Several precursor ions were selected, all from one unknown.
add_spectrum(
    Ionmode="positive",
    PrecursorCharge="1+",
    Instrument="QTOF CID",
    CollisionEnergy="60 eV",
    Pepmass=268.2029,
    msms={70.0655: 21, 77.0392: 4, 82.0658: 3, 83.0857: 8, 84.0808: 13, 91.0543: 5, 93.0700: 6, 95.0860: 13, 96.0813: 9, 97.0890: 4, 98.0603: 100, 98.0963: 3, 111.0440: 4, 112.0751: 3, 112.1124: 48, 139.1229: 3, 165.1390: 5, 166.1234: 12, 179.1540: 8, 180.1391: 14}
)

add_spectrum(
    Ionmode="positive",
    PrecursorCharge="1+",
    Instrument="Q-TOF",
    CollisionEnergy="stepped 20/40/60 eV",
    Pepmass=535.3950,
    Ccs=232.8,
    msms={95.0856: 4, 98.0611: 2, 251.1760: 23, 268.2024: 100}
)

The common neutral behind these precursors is 267.1956 from 268.2029 as [M+H]+; 267.1939 from 535.3950 as [2M+H]+.
formula: C14H25N3O2
fragments: from the [M+H]+ precursor, 180.1391 C11H18NO+, 112.1124 C7H14N+, 98.0603 C5H8NO+, 95.0860 C7H11+, 70.0655 C4H8N+
smiles: C1(C)CCCN(C(=O)C2CCN(C(C)=O)C2)C1CN
